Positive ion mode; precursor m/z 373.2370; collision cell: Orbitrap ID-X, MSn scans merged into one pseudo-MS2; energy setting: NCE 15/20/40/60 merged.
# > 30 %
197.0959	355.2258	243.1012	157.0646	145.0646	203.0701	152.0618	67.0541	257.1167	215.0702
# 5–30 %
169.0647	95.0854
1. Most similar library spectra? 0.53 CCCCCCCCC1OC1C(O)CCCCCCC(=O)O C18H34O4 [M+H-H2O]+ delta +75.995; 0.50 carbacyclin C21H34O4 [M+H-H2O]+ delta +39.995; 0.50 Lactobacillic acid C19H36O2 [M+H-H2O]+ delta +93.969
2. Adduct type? [M+H-H2O]+
3. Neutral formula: C23H34O5
4. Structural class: Benzenoids > Benzene and substituted derivatives > Phenoxyacetic acid derivatives
5. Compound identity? Treprostinil
6. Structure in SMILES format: CCCCCC(O)CCC1C(O)CC2Cc3c(cccc3OCC(=O)O)CC21
